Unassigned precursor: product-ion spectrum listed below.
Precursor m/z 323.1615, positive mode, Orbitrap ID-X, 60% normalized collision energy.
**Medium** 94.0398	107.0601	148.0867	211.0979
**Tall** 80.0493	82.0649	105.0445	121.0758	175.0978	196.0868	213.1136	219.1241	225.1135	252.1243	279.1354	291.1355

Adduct [M+H]+ -> M = 323.1615 - 1.0073 = 322.1542 Da
How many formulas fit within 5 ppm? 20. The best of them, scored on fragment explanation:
C17H18N6O 0.0 ppm, 100%
C9H22N8O3S +2.1 ppm, 68%
C14H19FN6O2 -3.5 ppm, 70%
C12H18F4N6 +4.1 ppm, 60%
Fragment-based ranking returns C17H18N6O; error = 0.0 ppm, RDBE = 12.
Candidate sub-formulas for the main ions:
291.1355 C16H15N6+, loss of CH4O
279.1354 C15H15N6+, loss of C2H4O
213.1136 C12H13N4+, loss of C5H6N2O
196.0868 C12H10N3+, loss of C5H9N3O
121.0758 C7H9N2+, loss of C10H10N4O
Fragments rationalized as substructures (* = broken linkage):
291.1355 *Cn1cc(Nc2nc(-c3cccnc3)nc3c2CCC3)cn1
279.1354 *n1cc(Nc2nc(-c3cccnc3)nc3c2CCC3)cn1
213.1136 *Nc1nc(-c2cccnc2)nc2c1CCC2
196.0868 *c1nc(-c2cccnc2)nc2c1CCC2
Pretty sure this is c1ccc(-c2nc3c(c(Nc4cnn(CCO)c4)n2)CCC3)cn1 - formula checks out as C17H18N6O.
